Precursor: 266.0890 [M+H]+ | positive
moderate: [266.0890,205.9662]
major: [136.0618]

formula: C10H11N5O4
fragments: 136.0618 C5H6N5+
class: Imidazopyrimidines / Purines and purine derivatives
name: Adenosine dialdehyde
smiles: Nc1ncnc2c1ncn2C(C=O)OC(C=O)CO
instrument: Orbitrap ID-X
collision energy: NCE 20%
